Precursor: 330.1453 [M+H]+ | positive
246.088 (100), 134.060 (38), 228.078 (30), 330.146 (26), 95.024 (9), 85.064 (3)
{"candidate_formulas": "C12H22F3N3O2S (-1.4 ppm), C17H19N3O4 (+1.4 ppm), C8H18F3N9S (+6.8 ppm), C16H22F2NO2P (+7.3 ppm); 45 CHNOPSFCl formulas within 10 ppm", "formula": "C17H19N3O4", "smiles": "Cc1ccc(NC(=O)c2ccn(C3CCOCC3)n2)cc1C(=O)O", "instrument": "Bruker timsTOF Pro 2", "collision_energy": "20 eV", "ccs": "178.7"}
